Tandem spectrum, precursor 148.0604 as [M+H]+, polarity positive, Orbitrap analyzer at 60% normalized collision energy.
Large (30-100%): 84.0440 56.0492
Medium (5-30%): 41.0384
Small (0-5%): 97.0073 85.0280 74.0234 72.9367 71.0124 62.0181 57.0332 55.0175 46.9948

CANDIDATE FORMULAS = C5H9NO4 (-0.2 ppm)
FORMULA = C5H9NO4
CLASS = Amino acids, peptides, and analogues
NP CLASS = Amino acids and Peptides > Small peptides
GROUPS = carboxylic acid, primary amine
SMILES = NC(CCC(=O)O)C(=O)O
NAME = L-glutamic acid
